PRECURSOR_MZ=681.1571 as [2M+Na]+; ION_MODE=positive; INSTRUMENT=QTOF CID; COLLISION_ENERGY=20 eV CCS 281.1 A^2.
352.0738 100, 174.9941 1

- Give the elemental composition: C16H15N3O3S
- Structural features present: amide; benzene ring; thiophene
- Structure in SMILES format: c1cc(OC(C)C)ccc1-c1nonc1NC(=O)c1cccs1
